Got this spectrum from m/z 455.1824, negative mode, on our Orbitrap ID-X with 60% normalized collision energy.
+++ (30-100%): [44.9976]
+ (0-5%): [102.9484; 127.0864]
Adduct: [M+HCOO]-
Neutral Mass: 410.1842
Formula: C23H26N2O5
Smiles: Cc1oc2c(C)c3oc(=O)c(CC(=O)N4CCC(C(N)=O)CC4)c(C)c3cc2c1C
